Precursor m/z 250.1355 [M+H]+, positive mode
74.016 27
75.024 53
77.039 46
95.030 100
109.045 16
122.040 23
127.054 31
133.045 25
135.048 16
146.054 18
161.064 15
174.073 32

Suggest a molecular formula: C13H16FN3O. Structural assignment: CCC(C)(O)Cc1cn(-c2ccccc2F)nn1. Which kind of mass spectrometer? Bruker timsTOF Pro 2. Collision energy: 60 eV. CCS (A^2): 154.2.
